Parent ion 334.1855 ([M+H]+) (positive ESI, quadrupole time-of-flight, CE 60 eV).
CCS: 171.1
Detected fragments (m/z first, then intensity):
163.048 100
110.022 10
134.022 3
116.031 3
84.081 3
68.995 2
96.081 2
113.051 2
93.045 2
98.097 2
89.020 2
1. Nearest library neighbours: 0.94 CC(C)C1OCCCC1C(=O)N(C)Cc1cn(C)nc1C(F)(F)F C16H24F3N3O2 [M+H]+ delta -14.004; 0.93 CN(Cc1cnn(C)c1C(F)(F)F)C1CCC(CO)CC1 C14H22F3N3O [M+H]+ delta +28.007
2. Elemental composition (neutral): C14H22F3N5O
3. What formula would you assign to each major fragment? 163.048 C6H6F3N2+; 134.022 C5H3F3N+
4. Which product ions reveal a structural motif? 84.081 = tetrahydropyridinium (piperidine type)
5. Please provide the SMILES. CNC(=O)NCC1CCCCN1Cc1cc(C(F)(F)F)nn1C
